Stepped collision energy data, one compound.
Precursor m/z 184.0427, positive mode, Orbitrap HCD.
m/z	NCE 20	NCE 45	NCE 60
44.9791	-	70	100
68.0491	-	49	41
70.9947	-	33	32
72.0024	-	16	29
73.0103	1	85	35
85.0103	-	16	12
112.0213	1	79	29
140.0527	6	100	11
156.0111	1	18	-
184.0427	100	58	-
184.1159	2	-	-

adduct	[M+H]+
formula	C8H9NO2S
smiles	Cc1nc(C2CC2)sc1C(=O)O
